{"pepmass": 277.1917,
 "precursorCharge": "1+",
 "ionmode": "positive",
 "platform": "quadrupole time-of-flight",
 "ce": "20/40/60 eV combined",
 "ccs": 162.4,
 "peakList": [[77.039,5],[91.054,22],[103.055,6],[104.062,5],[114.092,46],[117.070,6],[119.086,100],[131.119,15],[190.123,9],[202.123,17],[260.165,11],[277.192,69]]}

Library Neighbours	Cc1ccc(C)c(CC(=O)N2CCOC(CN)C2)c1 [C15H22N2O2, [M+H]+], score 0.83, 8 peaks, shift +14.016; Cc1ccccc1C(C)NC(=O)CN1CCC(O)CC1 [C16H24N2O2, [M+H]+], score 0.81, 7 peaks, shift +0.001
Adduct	[M+H]+
Candidate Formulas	C16H24N2O2 (+2.3 ppm), C11H25ClN6 (+5.4 ppm), C9H21FN8O (+7.9 ppm); 8 CHNOPSFCl formulas within 10 ppm
Formula	C16H24N2O2
Precursor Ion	C16H25N2O2+
Fragments	202.123 C13H16NO+; 131.119 C6H15N2O+; 119.086 C9H11+; 114.092 C6H12NO+; 91.054 C7H7+
Smiles	C1C(C(C)N)OCCN1C(=O)Cc1cc(C)ccc1C
